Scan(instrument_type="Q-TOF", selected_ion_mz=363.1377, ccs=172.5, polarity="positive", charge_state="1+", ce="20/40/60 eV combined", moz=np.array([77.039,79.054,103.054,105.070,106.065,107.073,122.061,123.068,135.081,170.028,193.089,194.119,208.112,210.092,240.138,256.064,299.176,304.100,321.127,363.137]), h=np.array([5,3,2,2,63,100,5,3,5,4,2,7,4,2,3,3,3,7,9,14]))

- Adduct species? [M+H]+
- What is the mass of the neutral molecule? 362.1300
- Precursor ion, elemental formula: C18H23N2O4S+
- Major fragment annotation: 321.127 C16H21N2O3S+; 304.100 C16H18NO3S+; 194.119 C11H16NO2+; 107.073 C7H9N+; 106.065 C7H8N+
- Identify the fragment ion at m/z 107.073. C7H9N+
- Annotated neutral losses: C2H2O (ketene) to 321.127
- Is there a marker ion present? 77.039 = phenyl
- Based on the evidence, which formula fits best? C18H22N2O4S
- Total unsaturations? 9
- Key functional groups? amide, methoxy, aniline nitrogen, sulfonamide, benzene ring
- Proposed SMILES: c1cccc(N(C)S(=O)(=O)c2cc(CCNC(C)=O)ccc2OC)c1
